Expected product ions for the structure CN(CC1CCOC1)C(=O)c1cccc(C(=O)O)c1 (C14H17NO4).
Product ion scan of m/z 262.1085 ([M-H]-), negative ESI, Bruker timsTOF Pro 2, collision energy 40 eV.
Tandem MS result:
medium: m/z 218.1190
strong: m/z 77.0396; 134.0619
